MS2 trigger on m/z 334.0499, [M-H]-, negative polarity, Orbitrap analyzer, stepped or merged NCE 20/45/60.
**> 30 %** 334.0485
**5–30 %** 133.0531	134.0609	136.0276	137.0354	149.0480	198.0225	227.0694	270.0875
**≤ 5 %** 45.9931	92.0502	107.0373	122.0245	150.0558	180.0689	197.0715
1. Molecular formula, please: C14H13N3O5S
2. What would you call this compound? sulfanitran
3. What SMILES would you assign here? CC(=O)Nc1ccc(S(=O)(=O)Nc2ccc([N+](=O)[O-])cc2)cc1
